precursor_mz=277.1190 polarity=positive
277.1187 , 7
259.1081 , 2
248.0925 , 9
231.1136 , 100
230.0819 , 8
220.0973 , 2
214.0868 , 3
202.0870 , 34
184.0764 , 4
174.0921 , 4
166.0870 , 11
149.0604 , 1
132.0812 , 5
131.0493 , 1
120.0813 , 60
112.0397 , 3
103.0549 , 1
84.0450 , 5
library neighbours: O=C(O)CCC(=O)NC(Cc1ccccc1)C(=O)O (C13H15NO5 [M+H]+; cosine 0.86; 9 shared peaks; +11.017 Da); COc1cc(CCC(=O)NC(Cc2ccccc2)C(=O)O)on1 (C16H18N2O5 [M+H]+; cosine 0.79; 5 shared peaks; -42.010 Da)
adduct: [M+H]+
candidate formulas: C14H16N2O4 (+2.6 ppm), C14H19ClF2O (+9.0 ppm), C11H20N2O4S (-9.6 ppm); 25 CHNOPSFCl formulas within 10 ppm
formula: C14H16N2O4
fragments: 248.0925 C13H14NO4+; 231.1136 C13H15N2O2+; 202.0870 C12H12NO2+; 166.0870 C9H12NO2+; 120.0813 C8H10N+
neutral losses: CH2O2 (formic acid (or H2O + CO)) to 231.1136; C2H5NO2 (glycine) to 202.0870
groups: carboxylic acid, amide, lactam, benzene ring
smiles: O=C1CC(C(=O)NC(Cc2ccccc2)C(=O)O)CN1
instrument: Bruker timsTOF Pro 2
collision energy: 20 eV
ccs: 163.4
